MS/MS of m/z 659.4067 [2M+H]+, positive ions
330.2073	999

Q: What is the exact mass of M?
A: 329.1991
Q: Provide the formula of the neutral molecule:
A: C20H27NO3
Q: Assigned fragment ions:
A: 330.2073 C20H28NO3+
Q: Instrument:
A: Bruker timsTOF Pro 2
Q: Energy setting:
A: 20 eV
Q: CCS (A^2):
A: 264.5
